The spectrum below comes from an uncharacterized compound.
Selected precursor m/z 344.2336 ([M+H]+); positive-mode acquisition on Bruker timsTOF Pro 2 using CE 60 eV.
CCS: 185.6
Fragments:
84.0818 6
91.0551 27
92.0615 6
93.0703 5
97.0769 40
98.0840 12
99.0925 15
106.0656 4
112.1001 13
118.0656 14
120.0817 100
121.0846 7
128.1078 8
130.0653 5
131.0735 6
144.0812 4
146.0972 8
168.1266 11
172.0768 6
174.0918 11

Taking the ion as [M+H]+, the neutral mass is 344.2336 - 1.0073 = 343.2263 Da.
Got 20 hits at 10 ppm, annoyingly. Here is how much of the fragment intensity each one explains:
C20H29N3O2 +1.0 ppm, 100%
C13H26FN9O +5.5 ppm, 91%
C16H25N9 +8.8 ppm, 90%
C20H29N3O2 is favoured by the fragmentation data (+1.0 ppm; RDBE 8).
My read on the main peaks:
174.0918 C11H12NO+, loss of C9H18N2O
120.0817 C8H10N+, loss of C12H20N2O2
118.0656 C8H8N+, loss of C12H22N2O2
112.1001 C6H12N2+, loss of C14H18NO2
99.0925 C5H11N2+, loss of C15H19NO2
97.0769 C5H9N2+, loss of C15H21NO2
91.0551 C7H7+, loss of C13H23N3O2
So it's N1(CC2CCOC2)CCN(C2CCN(c3ccc(C)cc3)C2=O)CC1, which fits C20H29N3O2.
